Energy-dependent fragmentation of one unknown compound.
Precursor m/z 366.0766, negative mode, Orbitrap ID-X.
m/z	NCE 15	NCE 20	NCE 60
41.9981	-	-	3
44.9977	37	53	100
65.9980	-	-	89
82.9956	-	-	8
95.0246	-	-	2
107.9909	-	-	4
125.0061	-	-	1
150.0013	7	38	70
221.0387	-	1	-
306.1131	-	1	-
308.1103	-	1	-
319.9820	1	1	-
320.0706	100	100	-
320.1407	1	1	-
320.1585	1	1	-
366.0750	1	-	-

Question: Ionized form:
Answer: [M+HCOO]-
Question: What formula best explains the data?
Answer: C14H15N3O4S
Question: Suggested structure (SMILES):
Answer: c1c(C(=O)N2CCC(O)(C(N)=O)CC2)noc1-c1cccs1
